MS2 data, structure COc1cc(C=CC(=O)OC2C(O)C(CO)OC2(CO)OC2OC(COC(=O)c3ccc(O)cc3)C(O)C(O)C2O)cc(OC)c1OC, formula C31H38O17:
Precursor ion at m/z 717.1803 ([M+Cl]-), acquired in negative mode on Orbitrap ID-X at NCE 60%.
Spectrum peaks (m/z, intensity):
strong (>30%): 137.0236 93.0339
medium (5-30%): 179.0340 136.0158 71.0133 101.0238 113.0238 239.0552
weak (<5%): 151.0393 59.0133 85.0289 237.0754 281.0657 92.0262 83.0132 164.0475
